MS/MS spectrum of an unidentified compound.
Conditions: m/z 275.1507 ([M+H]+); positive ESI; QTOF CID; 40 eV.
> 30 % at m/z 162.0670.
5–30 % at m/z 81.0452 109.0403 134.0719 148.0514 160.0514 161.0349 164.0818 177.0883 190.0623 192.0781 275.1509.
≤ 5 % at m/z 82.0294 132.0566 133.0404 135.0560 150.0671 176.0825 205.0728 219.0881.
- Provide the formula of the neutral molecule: C14H18N4O2
- SMILES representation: C=C(C)CN(C)C(=O)c1c(C)nc2ccc(OC)nn12
